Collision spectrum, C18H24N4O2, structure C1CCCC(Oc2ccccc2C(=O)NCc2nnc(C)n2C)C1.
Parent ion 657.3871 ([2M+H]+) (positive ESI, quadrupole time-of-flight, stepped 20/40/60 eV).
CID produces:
productMz: 329.198 | abundance: 100
productMz: 247.120 | abundance: 46
productMz: 127.098 | abundance: 34
productMz: 203.107 | abundance: 3
productMz: 121.029 | abundance: 3
productMz: 110.072 | abundance: 3
productMz: 185.097 | abundance: 2
